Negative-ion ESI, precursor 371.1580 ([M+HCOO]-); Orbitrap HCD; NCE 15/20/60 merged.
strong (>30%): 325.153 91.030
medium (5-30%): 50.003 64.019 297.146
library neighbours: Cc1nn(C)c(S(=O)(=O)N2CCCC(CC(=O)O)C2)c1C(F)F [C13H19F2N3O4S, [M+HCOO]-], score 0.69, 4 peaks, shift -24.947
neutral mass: 326.1604
formula: C15H18N8O
fragments: 325.153 C15H17N8O-, 91.030 C5H3N2-, 64.019 C4H2N-, 50.003 C3N-
smiles: CN1CC(NC(=O)c2ccn3nnnc3c2)C(c2cncn2C)C1
